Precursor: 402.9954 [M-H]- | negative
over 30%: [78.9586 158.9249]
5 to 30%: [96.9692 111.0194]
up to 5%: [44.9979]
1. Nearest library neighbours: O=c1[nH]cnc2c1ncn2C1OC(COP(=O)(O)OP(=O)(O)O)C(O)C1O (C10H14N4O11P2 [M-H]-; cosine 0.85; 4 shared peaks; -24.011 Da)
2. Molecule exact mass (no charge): 404.0022
3. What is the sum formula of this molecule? C9H14N2O12P2
4. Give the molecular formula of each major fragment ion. 158.9249 HO6P2-, 111.0194 C4H3N2O2-, 96.9692 H2O4P-, 78.9586 O3P-
5. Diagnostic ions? 96.9692 = dihydrogen phosphate; 78.9586 = metaphosphate
6. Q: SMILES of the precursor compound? O=c1ccn(C2OC(COP(=O)(O)OP(=O)(O)O)C(O)C2O)c(=O)[nH]1
7. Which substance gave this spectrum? UDP
8. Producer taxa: Homo sapiens, Escherichia coli, Caenorhabditis elegans
9. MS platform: Orbitrap ID-X
10. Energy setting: NCE 60%
